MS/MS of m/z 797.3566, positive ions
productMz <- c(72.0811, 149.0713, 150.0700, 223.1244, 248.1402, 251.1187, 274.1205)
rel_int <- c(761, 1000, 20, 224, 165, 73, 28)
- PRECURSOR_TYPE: [2M+H]+
- Top-ranked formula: C21H23FN4O3
- Exercise: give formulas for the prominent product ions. 223.1244 C12H16FN2O+, 149.0713 C8H9N2O+, 72.0811 C4H10N+
- Assigned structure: CCCC(NC(=O)NCc1ccc(F)cc1)C(=O)Nc1ccc2oc(C)nc2c1
- Compound: 2-({[(4-fluorophenyl)methyl]carbamoyl}amino)-N-(2-methyl-1,3-benzoxazol-5-yl)pentanamide
- Instrument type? Bruker timsTOF Pro 2
- CE: 60 eV
- Collision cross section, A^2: 274.8
